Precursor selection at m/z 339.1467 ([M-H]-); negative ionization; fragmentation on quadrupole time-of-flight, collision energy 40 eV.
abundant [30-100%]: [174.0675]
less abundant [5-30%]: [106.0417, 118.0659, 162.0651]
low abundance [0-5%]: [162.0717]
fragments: 174.0675 C9H8N3O-; 118.0659 C8H8N-
formula: C18H20N4O3
smiles: COc1ccccc1CC(=O)NCc1c(C)nc2cc(=O)[nH]n2c1C
name: N-({5,7-dimethyl-2-oxo-1H,2H-pyrazolo[1,5-a]pyrimidin-6-yl}methyl)-2-(2-methoxyphenyl)acetamide
